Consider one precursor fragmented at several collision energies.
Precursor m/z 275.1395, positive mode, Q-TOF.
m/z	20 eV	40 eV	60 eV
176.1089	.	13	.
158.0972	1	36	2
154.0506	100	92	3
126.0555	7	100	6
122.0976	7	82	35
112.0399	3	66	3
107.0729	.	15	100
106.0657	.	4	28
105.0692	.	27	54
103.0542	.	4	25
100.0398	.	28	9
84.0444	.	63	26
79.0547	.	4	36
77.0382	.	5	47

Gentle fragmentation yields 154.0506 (C7H8NO3+) as the main ion, while stronger fragmentation makes 107.0729 (C7H9N+) the main ion.
1. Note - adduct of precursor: [M+H]+
2. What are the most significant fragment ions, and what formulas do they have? 176.1089 C11H14NO+, 158.0972 C11H12N+, 154.0506 C7H8NO3+, 126.0555 C6H8NO2+, 122.0976 C8H12N+, 112.0399 C5H6NO2+, 107.0729 C7H9N+, 106.0657 C7H8N+
3. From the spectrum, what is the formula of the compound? C15H18N2O3
4. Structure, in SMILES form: Cc1ccc(NC(=O)CCN2C(=O)CCC2=O)cc1C
